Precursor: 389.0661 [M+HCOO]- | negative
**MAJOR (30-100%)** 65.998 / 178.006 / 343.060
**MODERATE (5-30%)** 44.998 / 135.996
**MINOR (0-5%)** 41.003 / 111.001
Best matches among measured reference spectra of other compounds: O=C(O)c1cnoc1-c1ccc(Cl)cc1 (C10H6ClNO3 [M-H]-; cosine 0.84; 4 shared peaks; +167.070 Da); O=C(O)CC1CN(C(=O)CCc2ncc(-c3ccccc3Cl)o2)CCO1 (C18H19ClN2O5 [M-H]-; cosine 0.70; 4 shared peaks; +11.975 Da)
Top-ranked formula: C16H13ClN4O3
What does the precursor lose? CH2O2 (formic acid from the adduct) to 343.060
Functional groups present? amide, benzene ring, aryl chloride
Structure, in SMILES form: Cn1nc(C(=O)NCc2cc(-c3ccc(Cl)cc3)on2)ccc1=O
Which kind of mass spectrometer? Orbitrap ID-X, MSn scans merged into one pseudo-MS2
Energy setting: NCE 15/20/40/60 merged
